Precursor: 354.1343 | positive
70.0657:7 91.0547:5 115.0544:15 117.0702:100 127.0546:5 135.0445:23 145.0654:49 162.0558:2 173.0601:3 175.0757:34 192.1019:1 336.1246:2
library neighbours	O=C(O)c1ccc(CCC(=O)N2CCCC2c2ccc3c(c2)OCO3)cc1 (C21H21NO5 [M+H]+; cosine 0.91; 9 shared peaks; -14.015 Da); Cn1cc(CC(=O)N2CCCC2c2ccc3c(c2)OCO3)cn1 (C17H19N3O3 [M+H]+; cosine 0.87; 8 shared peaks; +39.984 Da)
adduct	[M+H]+
candidate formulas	C20H19NO5 (+2.0 ppm), C15H20ClN5O3 (+4.4 ppm), C13H22ClF2N5S (+5.0 ppm), C19H20N3O2P (-6.5 ppm), C15H23Cl2F2N3 (+9.4 ppm); 73 CHNOPSFCl formulas within 10 ppm
formula	C20H19NO5
diagnostic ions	91.0547 = benzyl/tropylium, 70.0657 = pyrrolinium (proline/pyrrolidine immonium)
groups	carboxylic acid, amide, benzene ring, pyrrolidine
smiles	OC(=O)c1cccc(CC(=O)N2CCCC2c2ccc3c(c2)OCO3)c1
instrument	Bruker timsTOF Pro 2
collision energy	40 eV
ccs	183.1
